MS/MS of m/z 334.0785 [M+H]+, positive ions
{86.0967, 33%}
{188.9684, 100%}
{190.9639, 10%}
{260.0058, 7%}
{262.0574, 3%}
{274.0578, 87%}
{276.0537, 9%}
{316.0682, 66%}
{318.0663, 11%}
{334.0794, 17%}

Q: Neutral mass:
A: 333.0705
Q: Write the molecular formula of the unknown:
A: C13H19NO5S2
Q: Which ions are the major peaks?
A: 316.0682 C13H18NO4S2+, 274.0578 C11H16NO3S2+, 260.0058 C9H10NO4S2+, 188.9684 C6H5O3S2+, 86.0967 C5H12N+
Q: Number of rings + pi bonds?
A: 5
Q: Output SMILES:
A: N(CCC(=O)O)(CC(C)C)C(=O)c1ccc(S(C)(=O)=O)s1
Q: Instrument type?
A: Bruker timsTOF Pro 2
Q: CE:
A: 20 eV
Q: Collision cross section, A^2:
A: 176.7
